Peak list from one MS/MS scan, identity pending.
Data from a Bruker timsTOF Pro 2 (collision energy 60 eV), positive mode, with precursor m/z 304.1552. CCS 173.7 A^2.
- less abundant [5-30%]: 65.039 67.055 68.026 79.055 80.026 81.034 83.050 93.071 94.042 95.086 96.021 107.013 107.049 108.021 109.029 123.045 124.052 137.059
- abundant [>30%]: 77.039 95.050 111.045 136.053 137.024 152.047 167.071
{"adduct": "[M+H]+", "fragments": "167.071 C9H11O3+; 137.024 C7H5O3+; 136.053 C8H8O2+; 124.052 C7H8O2+; 123.045 C7H7O2+; 111.045 C6H7O2+; 95.050 C6H7O+; 77.039 C6H5+", "formula": "C17H21NO4", "rdbe": "8", "smiles": "COc1cc(C(=O)NC2(C)CC=CCC2)cc2c1OCCO2"}
